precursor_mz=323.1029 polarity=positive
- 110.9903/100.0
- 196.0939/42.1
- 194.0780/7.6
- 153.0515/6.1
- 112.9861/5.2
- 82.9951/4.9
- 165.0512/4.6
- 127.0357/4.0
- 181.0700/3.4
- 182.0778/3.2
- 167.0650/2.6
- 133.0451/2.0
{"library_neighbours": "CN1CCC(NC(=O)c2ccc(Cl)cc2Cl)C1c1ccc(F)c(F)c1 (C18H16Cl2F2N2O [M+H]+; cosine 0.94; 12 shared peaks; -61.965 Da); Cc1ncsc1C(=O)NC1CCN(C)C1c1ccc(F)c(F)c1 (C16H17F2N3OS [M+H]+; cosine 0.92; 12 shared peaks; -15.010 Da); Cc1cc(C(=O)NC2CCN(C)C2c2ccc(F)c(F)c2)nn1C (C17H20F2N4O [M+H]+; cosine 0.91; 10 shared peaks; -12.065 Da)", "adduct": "[M+H]+", "neutral_mass": "322.0951", "formula": "C16H16F2N2OS", "fragments": "196.0939 C11H12F2N+; 194.0780 C11H10F2N+; 182.0778 C10H10F2N+; 165.0512 C10H7F2+; 153.0515 C9H7F2+; 127.0357 C7H5F2+; 110.9903 C5H3OS+; 82.9951 C4H3S+", "smiles": "CN1CCC(NC(=O)c2ccsc2)C1c1ccc(F)c(F)c1", "instrument": "Bruker timsTOF Pro 2", "collision_energy": "40 eV", "ccs": "175.2"}
